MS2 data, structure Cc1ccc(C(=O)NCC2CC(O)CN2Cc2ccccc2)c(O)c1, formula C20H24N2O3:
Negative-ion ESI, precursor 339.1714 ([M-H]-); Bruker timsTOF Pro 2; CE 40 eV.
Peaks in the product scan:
107.0508 (Intensität 100) C7H7O- / 339.1723 (Intensität 99) C20H23N2O3- / 190.0876 (Intensität 62) C11H12NO2- / 163.0642 (Intensität 27) C9H9NO2- / 150.0557 (Intensität 15) C8H8NO2-
164.0716 (Intensität 8) C9H10NO2- / 132.0455 (Intensität 8) C8H6NO- / 321.1606 (Intensität 7) C20H21N2O2-
CCS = 183.5
